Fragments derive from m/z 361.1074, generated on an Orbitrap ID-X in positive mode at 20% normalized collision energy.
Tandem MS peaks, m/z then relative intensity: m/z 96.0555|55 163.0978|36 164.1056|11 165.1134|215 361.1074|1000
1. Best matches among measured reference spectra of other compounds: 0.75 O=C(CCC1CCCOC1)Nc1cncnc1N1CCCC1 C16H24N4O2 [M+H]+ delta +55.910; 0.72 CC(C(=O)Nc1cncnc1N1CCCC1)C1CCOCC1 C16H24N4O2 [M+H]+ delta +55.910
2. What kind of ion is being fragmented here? [M+H]+
3. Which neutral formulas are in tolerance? C15H16N6O3S (-0.9 ppm), C10H23Cl2N6O2P (+1.1 ppm), C16H22Cl2N2O3 (-1.7 ppm), C23H12N4O (-2.7 ppm), C12H17FN6O4S (-4.1 ppm); 59 CHNOPSFCl formulas within 5 ppm
4. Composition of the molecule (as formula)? C15H16N6O3S
5. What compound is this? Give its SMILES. O=c1[nH]c2ccc(S(=O)(=O)N3CCN(c4cccnn4)CC3)cc2[nH]1
